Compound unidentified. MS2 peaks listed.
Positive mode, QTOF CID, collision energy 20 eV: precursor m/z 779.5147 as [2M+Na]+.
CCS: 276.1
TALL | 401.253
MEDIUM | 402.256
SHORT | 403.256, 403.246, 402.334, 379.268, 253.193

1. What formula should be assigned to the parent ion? C40H68N8NaO6+
2. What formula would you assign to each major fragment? 401.253 C20H34N4NaO3+
3. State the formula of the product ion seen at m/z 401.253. C20H34N4NaO3+
4. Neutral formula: C20H34N4O3
5. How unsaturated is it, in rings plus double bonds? 6
6. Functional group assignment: amide; alcohol; tertiary amine
7. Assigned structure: CC(C)(C)c1nc(CN2CCCN(C(=O)C(O)C3CCCCC3)CC2)no1
